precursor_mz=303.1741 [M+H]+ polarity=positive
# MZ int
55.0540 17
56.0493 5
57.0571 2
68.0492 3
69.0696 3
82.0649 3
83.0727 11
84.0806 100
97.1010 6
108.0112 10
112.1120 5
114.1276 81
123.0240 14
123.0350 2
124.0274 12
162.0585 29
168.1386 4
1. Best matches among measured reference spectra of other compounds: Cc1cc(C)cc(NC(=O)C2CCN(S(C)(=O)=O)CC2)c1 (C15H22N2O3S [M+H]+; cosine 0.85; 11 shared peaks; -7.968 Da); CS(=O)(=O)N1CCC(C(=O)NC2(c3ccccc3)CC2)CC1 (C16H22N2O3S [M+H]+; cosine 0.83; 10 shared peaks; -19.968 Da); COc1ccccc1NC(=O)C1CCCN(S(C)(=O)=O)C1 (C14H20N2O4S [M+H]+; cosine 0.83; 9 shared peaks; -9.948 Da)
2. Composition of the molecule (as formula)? C14H26N2O3S
3. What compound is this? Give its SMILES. CC1CC(C)CN(C(=O)C2CCCN(S(C)(=O)=O)C2)C1
4. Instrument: Orbitrap ID-X
5. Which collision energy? 60% (normalized)
